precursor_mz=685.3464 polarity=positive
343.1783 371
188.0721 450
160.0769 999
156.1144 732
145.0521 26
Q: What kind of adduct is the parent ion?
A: [2M+H]+
Q: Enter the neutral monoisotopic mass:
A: 342.1692
Q: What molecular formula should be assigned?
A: C18H22N4O3
Q: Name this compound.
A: (3aR,7aS)-5-[2-(5-methoxy-1H-indol-3-yl)acetyl]-1-methyl-octahydro-1H-imidazo[4,5-c]pyridin-2-one
Q: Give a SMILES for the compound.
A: COc1ccc2[nH]cc(CC(=O)N3CCC4C(C3)NC(=O)N4C)c2c1
Q: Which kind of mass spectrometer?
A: Bruker timsTOF Pro 2
Q: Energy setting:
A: 60 eV
Q: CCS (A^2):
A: 236.5
